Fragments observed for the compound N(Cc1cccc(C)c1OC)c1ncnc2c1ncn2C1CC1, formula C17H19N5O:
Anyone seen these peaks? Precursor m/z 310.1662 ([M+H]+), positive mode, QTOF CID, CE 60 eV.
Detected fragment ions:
77.0386,55%
79.0543,49%
103.0546,35%
105.0704,100%
